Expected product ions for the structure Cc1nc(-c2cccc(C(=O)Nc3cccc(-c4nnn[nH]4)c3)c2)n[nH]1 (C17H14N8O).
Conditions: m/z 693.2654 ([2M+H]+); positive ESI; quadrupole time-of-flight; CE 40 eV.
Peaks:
strong (>30%): 319.1305 347.1355
medium (5-30%): 186.0650 187.0710 319.1397
